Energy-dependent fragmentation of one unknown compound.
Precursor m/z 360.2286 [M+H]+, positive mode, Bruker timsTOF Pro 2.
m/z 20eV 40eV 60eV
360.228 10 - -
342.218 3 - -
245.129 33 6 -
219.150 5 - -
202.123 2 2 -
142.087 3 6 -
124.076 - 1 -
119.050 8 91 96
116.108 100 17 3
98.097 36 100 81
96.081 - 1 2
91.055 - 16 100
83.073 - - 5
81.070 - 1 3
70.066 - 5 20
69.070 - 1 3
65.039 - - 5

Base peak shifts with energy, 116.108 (C6H14NO+) first, then 91.055 (C7H7+) at the top of the ramp.
Main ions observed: 245.129 C14H17N2O2+, 119.050 C8H7O+, 116.108 C6H14NO+, 98.097 C6H12N+, 91.055 C7H7+, 70.066 C4H8N+. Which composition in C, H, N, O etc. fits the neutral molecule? C20H29N3O3. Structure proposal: Cc1ccc(C(=O)N2CCC(NC(=O)N3CCCC(C)(O)C3)CC2)cc1.
